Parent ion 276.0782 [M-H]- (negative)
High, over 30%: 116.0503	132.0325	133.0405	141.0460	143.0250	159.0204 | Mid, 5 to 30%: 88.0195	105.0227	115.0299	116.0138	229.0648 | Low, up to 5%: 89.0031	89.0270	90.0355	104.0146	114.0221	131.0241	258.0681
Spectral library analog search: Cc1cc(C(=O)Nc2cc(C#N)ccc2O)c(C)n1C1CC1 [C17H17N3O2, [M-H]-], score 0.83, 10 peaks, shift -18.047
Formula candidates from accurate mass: C16H11N3O2 (+1.3 ppm), C8H12F5N3O2 (+1.8 ppm), C8H15N5O4S (+3.6 ppm); 31 CHNOPSFCl formulas within 10 ppm
Candidate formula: C16H11N3O2
Which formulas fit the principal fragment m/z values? 159.0204 C8H3N2O2-; 143.0250 C8H3N2O-; 133.0405 C7H5N2O-; 132.0325 C7H4N2O-; 116.0503 C8H6N-
Total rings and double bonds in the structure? 13
Which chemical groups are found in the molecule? amide, phenol, nitrile, benzene ring, indole
Structure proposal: N#Cc1ccc(O)c(NC(=O)c2ccc3[nH]ccc3c2)c1
MS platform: Bruker timsTOF Pro 2
Which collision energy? 60 eV
CCS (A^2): 168.0
